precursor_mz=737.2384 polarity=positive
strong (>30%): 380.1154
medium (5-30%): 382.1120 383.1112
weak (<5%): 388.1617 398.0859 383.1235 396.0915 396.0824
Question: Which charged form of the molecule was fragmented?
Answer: [2M+Na]+
Question: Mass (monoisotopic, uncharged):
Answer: 357.1244
Question: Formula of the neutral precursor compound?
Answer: C19H20ClN3O2
Question: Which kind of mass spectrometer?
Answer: Bruker timsTOF Pro 2
Question: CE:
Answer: 40 eV
Question: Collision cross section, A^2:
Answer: 257.2
